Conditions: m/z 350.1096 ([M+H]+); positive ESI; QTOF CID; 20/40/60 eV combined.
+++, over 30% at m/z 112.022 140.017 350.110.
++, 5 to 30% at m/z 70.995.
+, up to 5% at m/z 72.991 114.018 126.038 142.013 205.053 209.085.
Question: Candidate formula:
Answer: C17H20ClN3OS
Question: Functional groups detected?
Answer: amide; aniline nitrogen; benzene ring; piperidine; thiazole; aryl chloride
Question: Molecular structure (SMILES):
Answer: Cc1nc(C)c(C(=O)Nc2cc(Cl)ccc2N2CCCCC2)s1
